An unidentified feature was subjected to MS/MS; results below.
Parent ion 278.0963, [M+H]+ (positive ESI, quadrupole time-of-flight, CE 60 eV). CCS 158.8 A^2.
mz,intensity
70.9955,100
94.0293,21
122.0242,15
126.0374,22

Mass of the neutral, [M+H]+ basis: 278.0963 - 1.0073 = 277.0890 Da
31 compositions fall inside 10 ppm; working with C13H15N3O2S (+1.9 ppm; RDBE 8).
Proposed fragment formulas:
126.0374 C6H8NS+, loss of C7H8N2O2
122.0242 C6H4NO2+, loss of C7H12N2S
94.0293 C5H4NO+, loss of C8H12N2OS
Q: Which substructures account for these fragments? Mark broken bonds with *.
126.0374 *Cc1csc(CC)n1
122.0242 *C(=O)c1cccnc1O
94.0293 *c1cccnc1O
Hence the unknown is CCc1nc(CN(C)C(=O)c2cccnc2O)cs1, corresponding to C13H15N3O2S.
